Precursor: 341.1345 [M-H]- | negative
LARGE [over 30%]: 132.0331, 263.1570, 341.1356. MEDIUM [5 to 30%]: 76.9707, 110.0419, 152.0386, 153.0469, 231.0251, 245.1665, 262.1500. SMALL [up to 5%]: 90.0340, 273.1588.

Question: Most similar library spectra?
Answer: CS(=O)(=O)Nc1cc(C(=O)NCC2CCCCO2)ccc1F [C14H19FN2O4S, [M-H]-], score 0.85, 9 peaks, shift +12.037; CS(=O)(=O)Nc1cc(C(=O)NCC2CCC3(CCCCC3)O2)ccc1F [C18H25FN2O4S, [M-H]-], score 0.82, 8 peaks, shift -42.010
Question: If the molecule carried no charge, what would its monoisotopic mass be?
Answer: 342.1413
Question: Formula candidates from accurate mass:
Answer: C16H23FN2O3S (+1.3 ppm), C13H28Cl2N4S (+1.8 ppm), C14H23ClN6S (+7.1 ppm), C12H25ClFN4O2P (+8.8 ppm); 63 CHNOPSFCl formulas within 10 ppm
Question: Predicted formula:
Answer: C16H23FN2O3S
Question: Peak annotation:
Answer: 263.1570 C15H20FN2O-, 245.1665 C15H21N2O-, 153.0469 C7H6FN2O-, 132.0331 C7H4N2O-, 110.0419 C6H5FN-, 76.9707 CHO2S-
Question: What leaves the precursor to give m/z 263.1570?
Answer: CH2O2S
Question: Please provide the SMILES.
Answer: CC1(NC(=O)c2ccc(F)c(NS(C)(=O)=O)c2)CCCCCC1
Question: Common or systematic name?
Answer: 4-fluoro-3-methanesulfonamido-N-(1-methylcycloheptyl)benzamide
Question: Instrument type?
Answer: Bruker timsTOF Pro 2
Question: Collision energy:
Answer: 40 eV
Question: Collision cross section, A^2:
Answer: 183.3
